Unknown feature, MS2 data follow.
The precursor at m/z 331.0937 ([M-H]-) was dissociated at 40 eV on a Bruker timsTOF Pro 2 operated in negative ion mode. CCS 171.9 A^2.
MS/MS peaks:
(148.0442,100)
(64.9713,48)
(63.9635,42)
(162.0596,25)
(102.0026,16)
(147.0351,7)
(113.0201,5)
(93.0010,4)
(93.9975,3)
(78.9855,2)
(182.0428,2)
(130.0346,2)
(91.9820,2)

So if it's [M-H]-, the molecule itself is 331.0937 + 1.0073 = 332.1010 Da.
formula_candidates=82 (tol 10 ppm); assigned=C14H18F2N2O3S; error=+1.1 ppm; rdbe=6
Given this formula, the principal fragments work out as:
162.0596 C6H12NO2S-, loss of C8H5F2NO
148.0442 C5H10NO2S-, loss of C9H7F2NO
113.0201 C6H3F2-, loss of C8H14N2O3S
64.9713 HO2S-, loss of C14H16F2N2O
63.9635 O2S-, loss of C14H17F2N2O
Explained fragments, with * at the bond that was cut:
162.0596 *CS(=O)(=O)NCC1CCC1
148.0442 *S(=O)(=O)NCC1CCC1
113.0201 *c1cc(F)cc(F)c1
Identification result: N-{2-[(cyclobutylmethyl)sulfamoyl]ethyl}-3,5-difluorobenzamide (C14H18F2N2O3S) with SMILES O=C(NCCS(=O)(=O)NCC1CCC1)c1cc(F)cc(F)c1.
